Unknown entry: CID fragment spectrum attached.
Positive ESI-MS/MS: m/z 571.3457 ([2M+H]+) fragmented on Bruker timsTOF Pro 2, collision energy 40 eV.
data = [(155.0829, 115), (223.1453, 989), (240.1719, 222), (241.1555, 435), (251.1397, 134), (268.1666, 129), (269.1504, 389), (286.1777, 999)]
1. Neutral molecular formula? C13H23N3O4
2. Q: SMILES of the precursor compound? CC(C)CC(NC(=O)C1CCCN(C(N)=O)C1)C(=O)O
